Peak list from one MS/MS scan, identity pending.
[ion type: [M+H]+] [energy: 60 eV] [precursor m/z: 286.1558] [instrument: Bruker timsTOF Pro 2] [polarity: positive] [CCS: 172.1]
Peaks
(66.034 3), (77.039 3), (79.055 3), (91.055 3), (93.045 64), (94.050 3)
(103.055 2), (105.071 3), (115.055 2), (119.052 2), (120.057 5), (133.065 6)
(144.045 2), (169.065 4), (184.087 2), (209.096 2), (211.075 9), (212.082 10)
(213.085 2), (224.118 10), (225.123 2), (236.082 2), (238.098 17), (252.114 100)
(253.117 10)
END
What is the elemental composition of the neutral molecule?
C16H19N3O2
Output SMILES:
Cc1cnc(C(=O)Nc2cc(C(C)(C)C)ccc2O)cn1
What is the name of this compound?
N-(5-tert-butyl-2-hydroxyphenyl)-5-methylpyrazine-2-carboxamide
